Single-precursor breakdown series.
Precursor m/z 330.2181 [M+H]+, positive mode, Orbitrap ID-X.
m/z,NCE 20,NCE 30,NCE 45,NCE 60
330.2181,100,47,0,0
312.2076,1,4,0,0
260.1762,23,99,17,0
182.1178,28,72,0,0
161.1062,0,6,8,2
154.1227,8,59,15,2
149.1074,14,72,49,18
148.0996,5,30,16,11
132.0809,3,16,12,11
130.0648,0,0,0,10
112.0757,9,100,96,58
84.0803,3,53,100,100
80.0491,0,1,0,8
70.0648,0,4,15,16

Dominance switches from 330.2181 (C19H28N3O2+) to 84.0803 (C5H10N+) across the collision energy range.
Composition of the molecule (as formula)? C19H27N3O2
Candidate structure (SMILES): CCCC(=O)N1CCCC(C(=O)N2CCCC2c2ccncc2)C1
